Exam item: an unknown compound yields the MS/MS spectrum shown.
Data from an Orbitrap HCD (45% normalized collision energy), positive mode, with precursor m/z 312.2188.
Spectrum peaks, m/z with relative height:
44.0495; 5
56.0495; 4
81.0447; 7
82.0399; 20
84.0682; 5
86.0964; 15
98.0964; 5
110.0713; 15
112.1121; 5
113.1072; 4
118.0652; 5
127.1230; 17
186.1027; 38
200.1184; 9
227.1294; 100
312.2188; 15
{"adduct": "[M+H]+", "neutral_mass": "311.2110", "precursor_ion": "C18H26N5+", "fragments": "227.1294 C13H15N4+, 186.1027 C11H12N3+, 127.1230 C7H15N2+", "formula": "C18H25N5", "rdbe": "9", "groups": "tertiary amine, aniline nitrogen, benzene ring, piperazine", "smiles": "C(C)CN1CCN(c2nc(-c3cccc(C)c3)nnc2C)CC1"}
